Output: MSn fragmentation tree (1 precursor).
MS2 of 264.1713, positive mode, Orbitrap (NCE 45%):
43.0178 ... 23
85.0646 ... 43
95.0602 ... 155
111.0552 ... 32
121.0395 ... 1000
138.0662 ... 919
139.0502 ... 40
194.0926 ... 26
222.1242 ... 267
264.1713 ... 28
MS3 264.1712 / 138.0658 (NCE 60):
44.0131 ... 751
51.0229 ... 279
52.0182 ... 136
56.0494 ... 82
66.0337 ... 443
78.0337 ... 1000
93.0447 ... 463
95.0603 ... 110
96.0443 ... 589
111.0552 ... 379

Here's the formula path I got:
C14H22N3O2+, minus C8H14O gives C6H8N3O+
adduct	[M+H]+
formula	C14H21N3O2
smiles	CC(C)Nc1ccc(C(=O)NC2(C)CCOC2)cn1
name	N-(3-methyloxolan-3-yl)-6-[(propan-2-yl)amino]pyridine-3-carboxamide
